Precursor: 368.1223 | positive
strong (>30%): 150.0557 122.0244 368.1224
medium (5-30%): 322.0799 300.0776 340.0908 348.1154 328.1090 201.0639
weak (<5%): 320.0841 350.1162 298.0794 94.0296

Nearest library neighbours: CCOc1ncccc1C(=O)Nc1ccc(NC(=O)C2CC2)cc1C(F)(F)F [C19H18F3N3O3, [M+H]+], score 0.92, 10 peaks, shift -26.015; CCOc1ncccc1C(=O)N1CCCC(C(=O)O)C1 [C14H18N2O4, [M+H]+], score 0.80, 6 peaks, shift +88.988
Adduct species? [M+H]+
Candidate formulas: C17H16F3N3O3 (+1.8 ppm), C10H22ClN9S2 (+6.0 ppm), C10H22FNO12 (+6.6 ppm), C18H22ClNO5 (-9.9 ppm); 106 CHNOPSFCl formulas within 10 ppm
So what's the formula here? C17H16F3N3O3
What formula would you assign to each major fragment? 348.1154 C17H16F2N3O3+; 340.0908 C15H13F3N3O3+; 328.1090 C17H15FN3O3+; 322.0799 C15H11F3N3O2+; 300.0776 C15H11FN3O3+
Candidate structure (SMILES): CCOc1ncccc1C(=O)Nc1ccc(NC(C)=O)cc1C(F)(F)F
Which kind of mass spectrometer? Bruker timsTOF Pro 2
Which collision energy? 20 eV
CCS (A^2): 181.2
